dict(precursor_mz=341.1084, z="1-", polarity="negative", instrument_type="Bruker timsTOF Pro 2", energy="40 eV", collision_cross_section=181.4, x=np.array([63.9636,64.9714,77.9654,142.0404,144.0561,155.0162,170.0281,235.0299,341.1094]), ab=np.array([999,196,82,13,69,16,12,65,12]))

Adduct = [M-H]-
Precursor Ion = C17H17N4O2S-
Formula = C17H18N4O2S
Rdbe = 11
Groups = sulfonamide; benzene ring
Smiles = CC(NS(=O)(=O)Cc1ccccc1)c1ccc(-n2cncn2)cc1
